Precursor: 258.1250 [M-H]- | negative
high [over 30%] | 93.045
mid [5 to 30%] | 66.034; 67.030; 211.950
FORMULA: C14H17N3O2
GROUPS: carboxylic acid; tertiary amine; benzene ring; pyrazole
SMILES: CN(CCn1cccn1)C(C(=O)O)c1ccccc1
INSTRUMENT: Orbitrap ID-X
COLLISION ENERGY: 15% (normalized)
